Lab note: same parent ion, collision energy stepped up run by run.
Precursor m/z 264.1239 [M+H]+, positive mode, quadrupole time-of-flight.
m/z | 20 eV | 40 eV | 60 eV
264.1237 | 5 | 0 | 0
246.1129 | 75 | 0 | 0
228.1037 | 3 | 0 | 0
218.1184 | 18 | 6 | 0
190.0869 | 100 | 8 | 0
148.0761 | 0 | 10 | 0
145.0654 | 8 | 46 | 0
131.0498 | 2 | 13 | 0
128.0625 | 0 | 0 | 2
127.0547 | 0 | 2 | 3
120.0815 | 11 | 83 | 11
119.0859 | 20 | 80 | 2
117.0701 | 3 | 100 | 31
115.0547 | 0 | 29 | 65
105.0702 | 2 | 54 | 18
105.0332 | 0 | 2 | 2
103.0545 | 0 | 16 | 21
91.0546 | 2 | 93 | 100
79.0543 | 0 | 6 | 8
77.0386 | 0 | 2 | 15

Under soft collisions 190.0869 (C11H12NO2+) leads; under hard collisions 91.0546 (C7H7+) leads.
Which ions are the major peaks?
246.1129 C14H16NO3+, 218.1184 C13H16NO2+, 190.0869 C11H12NO2+, 148.0761 C9H10NO+, 145.0654 C10H9O+, 131.0498 C9H7O+, 120.0815 C8H10N+, 119.0859 C9H11+
Provide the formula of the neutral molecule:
C14H17NO4
Can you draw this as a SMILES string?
C1(=O)CC(C)(c2ccccc2)C(=O)N1CC(O)CO
